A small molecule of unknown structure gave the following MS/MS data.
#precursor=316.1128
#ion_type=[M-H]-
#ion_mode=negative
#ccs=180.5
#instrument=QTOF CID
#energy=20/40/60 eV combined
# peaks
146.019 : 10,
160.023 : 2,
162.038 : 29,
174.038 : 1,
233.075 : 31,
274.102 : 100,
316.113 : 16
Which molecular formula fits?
C16H19N3O2S
Deduced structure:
CC(=O)N(C)CC(=O)NCc1cccc(-c2csc(C)n2)c1
